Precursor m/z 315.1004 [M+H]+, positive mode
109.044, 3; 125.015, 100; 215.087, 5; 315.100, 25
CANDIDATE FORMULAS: C16H15ClN4O (-1.0 ppm), C13H24ClFOS2 (-3.2 ppm), C13H15F5O3 (-3.2 ppm), C15H19ClO5 (+3.3 ppm), C21H14O3 (-3.7 ppm); 31 CHNOPSFCl formulas within 5 ppm
FORMULA: C16H15ClN4O
DIAGNOSTIC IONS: 125.015 = chlorobenzyl
SMILES: CCc1cc(C(=O)NCc2ccccc2Cl)nc2ccnn12
INSTRUMENT: Orbitrap ID-X
COLLISION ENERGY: 20% (normalized)
